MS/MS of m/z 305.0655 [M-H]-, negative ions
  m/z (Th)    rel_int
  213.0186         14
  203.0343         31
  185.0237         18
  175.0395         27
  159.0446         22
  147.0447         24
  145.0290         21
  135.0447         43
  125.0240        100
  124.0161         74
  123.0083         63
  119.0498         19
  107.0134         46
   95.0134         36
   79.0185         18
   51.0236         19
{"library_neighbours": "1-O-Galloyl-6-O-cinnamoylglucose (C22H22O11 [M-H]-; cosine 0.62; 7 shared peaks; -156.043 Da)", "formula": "C15H14O7", "precursor_ion": "C15H13O7-", "fragments": "135.0447 C8H7O2-; 125.0240 C6H5O3-; 124.0161 C6H4O3-; 123.0083 C6H3O3-; 107.0134 C6H3O2-", "smiles": "CCOC(=O)c1ccc(CC(=O)c2ccc(O)c(O)c2O)o1", "instrument": "Orbitrap ID-X", "collision_energy": "NCE 60%"}
